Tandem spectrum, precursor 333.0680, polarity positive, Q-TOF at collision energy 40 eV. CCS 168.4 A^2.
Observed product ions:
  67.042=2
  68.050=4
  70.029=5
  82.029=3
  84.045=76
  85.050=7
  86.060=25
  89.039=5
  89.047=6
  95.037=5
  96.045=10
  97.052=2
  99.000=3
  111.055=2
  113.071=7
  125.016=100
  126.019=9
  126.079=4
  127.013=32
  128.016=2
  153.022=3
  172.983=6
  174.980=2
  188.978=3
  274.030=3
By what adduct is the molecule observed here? [M+H]+
Give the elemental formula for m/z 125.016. C7H6Cl+
Seeing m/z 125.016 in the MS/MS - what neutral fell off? C6H12N2O4S
Anything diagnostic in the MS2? 125.016 = chlorobenzyl
Which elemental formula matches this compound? C13H17ClN2O4S
Annotation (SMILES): C1C(C(=O)NC)OCCN1S(=O)(=O)c1cccc(Cl)c1C
